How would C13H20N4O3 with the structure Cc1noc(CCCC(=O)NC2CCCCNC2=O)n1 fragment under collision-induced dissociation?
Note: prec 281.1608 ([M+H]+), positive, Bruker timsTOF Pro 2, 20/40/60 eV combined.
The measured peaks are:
(83.025, 2) (C3H3N2O+)
(84.081, 11) (C5H10N+)
(125.072, 7) (C6H9N2O+)
(129.103, 10) (C6H13N2O+)
(153.067, 100) (C7H9N2O2+)
(263.151, 4) (C13H19N4O2+)
(281.162, 6) (C13H21N4O3+)
